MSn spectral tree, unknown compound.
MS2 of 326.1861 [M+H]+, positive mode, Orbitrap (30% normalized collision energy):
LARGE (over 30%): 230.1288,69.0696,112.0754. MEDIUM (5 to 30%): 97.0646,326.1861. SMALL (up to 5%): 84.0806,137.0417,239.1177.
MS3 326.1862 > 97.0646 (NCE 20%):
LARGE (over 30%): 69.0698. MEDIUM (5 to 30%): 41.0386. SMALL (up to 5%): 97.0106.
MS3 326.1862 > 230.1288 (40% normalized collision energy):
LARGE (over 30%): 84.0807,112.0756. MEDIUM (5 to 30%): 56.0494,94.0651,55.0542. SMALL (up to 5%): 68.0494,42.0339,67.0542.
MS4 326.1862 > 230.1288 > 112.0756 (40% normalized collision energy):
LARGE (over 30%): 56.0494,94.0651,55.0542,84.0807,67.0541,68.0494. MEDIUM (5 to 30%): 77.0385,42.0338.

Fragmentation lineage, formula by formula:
C19H24N3O2+ -(C13H15N3O)-> C6H9O+
C19H24N3O2+ -(C6H8O)-> C13H16N3O+ -(C7H6N2)-> C6H10NO+
Formula	C19H23N3O2
Smiles	O=C(C1CCCC1)N1CCC(c2noc(-c3ccccc3)n2)CC1
Name	1-CYCLOPENTANECARBONYL-4-(5-PHENYL-1,2,4-OXADIAZOL-3-YL)PIPERIDINE
